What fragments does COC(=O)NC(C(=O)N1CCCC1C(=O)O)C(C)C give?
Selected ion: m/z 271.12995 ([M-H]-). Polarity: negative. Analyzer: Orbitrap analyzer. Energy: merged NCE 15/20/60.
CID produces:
mz,height
41.99818,0.09
114.05591,0.10
152.05845,0.10
167.04547,0.07
195.11407,1.00
239.10391,0.50
271.13013,0.09
